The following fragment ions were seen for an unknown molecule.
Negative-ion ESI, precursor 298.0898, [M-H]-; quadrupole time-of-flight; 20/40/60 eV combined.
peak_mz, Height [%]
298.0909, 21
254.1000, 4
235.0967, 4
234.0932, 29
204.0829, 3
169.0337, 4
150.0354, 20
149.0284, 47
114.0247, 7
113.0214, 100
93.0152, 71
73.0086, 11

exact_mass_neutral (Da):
299.0969
What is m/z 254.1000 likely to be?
C13H14F2NO2-
Chemical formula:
C14H15F2NO4
DBE:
7
Substructures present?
carboxylic acid, amide, benzene ring, aryl fluoride
Can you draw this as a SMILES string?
O=C(O)CN(C(=O)c1cc(F)ccc1F)C1CCOCC1
